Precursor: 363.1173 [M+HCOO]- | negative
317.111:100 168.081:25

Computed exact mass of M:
318.1191
What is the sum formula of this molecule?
C20H18N2S
Which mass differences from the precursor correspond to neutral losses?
CH2O2 (formic acid from the adduct) to 317.111
What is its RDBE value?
13
Functional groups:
aniline nitrogen, benzene ring
Compound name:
1-benzyl-3-(biphenyl-4-yl)thiourea
Tentative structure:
c1(CNC(=S)Nc2ccc(-c3ccccc3)cc2)ccccc1
Which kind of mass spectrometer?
Orbitrap ID-X
Collision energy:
20% (normalized)
